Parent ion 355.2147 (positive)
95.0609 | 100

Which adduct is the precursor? [M+H]+. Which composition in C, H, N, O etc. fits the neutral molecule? C17H27FN4O3. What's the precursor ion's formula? C17H28FN4O3+. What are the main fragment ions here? 95.0609 C5H7N2+. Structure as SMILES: COC1(C(=O)N(C)CC2CC(F)CN2Cc2cnn(C)c2)CCOC1. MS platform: Bruker timsTOF Pro 2. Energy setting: 40 eV. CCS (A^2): 178.6.
